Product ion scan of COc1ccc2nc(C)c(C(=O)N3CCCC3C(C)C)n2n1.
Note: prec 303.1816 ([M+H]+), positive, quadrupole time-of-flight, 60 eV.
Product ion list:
81.045 53
82.029 29 C4H4NO+
84.081 21 C5H10N+
105.045 20
107.061 41
109.040 72
121.040 16
121.064 30 C8H9O+
134.072 18 C7H8N3+
135.056 20
148.051 31 C7H6N3O+
160.052 17 C8H6N3O+
162.067 100 C8H8N3O+
163.075 93
164.082 33 C8H10N3O+
190.098 17
Ion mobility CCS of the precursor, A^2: 170.7
